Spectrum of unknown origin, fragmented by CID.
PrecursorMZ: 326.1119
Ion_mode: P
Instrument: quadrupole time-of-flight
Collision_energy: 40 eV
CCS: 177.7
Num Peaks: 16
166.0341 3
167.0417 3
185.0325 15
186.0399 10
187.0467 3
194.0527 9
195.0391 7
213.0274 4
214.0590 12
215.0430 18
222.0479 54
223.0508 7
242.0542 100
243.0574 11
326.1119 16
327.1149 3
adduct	[M+H]+
formula	C15H14F3N3O2
smiles	O=C(c1ccc2nc(C(F)(F)F)cn2c1)N1CC2(CCCO2)C1
